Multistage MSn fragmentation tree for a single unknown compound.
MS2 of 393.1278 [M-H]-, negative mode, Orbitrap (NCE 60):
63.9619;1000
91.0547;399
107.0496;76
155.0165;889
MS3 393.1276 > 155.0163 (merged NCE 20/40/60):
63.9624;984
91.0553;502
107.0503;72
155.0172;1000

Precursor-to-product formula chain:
C22H21N2O3S- -(C15H14N2O)-> C7H7O2S-
FORMULA	C22H22N2O3S
SMILES	Cc1ccc(COc2cccc(C=NNS(=O)(=O)c3ccc(C)cc3)c2)cc1
NAME	4-methyl-N'-{3-[(4-methylbenzyl)oxy]benzylidene}benzenesulfonohydrazide
